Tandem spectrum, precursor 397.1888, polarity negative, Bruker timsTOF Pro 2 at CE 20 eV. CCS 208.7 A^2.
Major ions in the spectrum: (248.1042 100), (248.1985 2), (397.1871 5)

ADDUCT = [M-H]-
FORMULA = C21H26N4O4
FRAGMENTS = 248.1042 C12H14N3O3-
GROUPS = amide; lactam; methoxy; benzene ring; pyrazole
SMILES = COc1ccc(C)cc1N1CC(C(=O)Nc2cnn(CC3CCCO3)c2)CC1=O
